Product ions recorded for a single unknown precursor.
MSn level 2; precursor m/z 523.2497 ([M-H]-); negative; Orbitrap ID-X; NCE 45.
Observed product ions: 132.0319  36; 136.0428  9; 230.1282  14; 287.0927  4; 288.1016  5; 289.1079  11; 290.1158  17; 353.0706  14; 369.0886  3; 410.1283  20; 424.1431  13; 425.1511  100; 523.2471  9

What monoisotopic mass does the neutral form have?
524.2570
What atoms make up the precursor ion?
C27H35N6O3S-
Assignment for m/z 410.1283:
C20H20N5O3S-
Q: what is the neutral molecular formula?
C27H36N6O3S
Assigned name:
Fedratinib
Best-matching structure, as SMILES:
N1(CCOc2ccc(Nc3ncc(C)c(Nc4cccc(S(=O)(=O)NC(C)(C)C)c4)n3)cc2)CCCC1
